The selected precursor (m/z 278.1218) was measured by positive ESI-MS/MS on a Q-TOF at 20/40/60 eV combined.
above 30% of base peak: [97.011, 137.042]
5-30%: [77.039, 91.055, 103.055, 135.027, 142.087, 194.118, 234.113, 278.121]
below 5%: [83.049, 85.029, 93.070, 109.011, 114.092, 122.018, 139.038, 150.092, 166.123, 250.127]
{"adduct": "[M+H-H2O]+", "candidate_formulas": "C15H21NO3S (+3.0 ppm), C12H19F2NO5 (+6.6 ppm), C10H19F2N5OS (-9.3 ppm); 20 CHNOPSFCl formulas within 10 ppm", "formula": "C15H21NO3S", "fragments": "142.087 C7H12NO2+, 137.042 C8H9S+, 97.011 C5H5S+", "smiles": "CC(C)(CC(=O)O)CC(=O)N1CCCC1c1cccs1"}
